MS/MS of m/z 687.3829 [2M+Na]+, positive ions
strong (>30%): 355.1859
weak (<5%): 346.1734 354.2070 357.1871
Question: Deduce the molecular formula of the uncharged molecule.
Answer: C16H24N6O2
Question: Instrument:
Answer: Bruker timsTOF Pro 2
Question: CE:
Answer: 20 eV
Question: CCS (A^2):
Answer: 254.6
